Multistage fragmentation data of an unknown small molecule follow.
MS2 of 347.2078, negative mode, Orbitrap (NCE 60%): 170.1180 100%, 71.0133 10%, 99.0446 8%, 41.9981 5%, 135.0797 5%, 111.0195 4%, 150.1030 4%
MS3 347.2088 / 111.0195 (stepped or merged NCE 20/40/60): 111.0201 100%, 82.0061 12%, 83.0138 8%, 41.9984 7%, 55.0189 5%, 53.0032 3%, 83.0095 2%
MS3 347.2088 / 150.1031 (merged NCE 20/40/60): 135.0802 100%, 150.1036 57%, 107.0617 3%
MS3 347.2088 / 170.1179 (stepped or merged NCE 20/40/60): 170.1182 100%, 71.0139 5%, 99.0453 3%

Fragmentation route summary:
C18H27N4O3-, minus C10H15NO3 gives C8H12N3-
C18H27N4O3-, minus C9H11N3O gives C9H16NO2-
1. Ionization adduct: [M-H]-
2. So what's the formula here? C18H28N4O3
3. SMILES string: Cc1ccc(NC(=O)NC(C)C2CC(C(=O)O)C2(C)C)c(N(C)C)n1
